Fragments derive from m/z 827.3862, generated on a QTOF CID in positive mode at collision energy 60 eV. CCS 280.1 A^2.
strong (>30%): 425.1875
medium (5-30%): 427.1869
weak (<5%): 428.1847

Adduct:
[2M+Na]+
Molecular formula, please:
C22H30N2O3S
Ion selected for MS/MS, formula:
C44H60N4NaO6S2+
Q: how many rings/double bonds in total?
9
